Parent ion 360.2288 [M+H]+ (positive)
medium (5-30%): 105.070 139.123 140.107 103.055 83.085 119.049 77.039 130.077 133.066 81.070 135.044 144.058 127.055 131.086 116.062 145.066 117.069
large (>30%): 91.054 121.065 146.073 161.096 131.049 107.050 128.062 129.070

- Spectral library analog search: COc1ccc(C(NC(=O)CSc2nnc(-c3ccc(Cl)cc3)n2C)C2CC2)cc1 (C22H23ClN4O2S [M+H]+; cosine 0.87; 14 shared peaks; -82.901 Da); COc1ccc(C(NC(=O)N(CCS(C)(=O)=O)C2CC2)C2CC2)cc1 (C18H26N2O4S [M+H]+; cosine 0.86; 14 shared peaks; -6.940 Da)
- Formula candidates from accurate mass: C11H31FN7O3P (+1.4 ppm), C20H29N3O3 (+1.8 ppm), C10H27F2N9O3 (+2.9 ppm), C10H30FN9O2S (-3.3 ppm), C25H29NO (-9.4 ppm); 28 CHNOPSFCl formulas within 10 ppm
- So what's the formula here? C20H29N3O3
- What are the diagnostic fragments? 91.054 = benzyl/tropylium
- RDBE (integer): 8
- Enter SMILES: O=C(NC)C1CCC(NC(=O)N2CCC(c3ccc(OC)cc3)C2)CC1
- Instrument: Bruker timsTOF Pro 2
- Collision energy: 60 eV
- CCS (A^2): 198.4
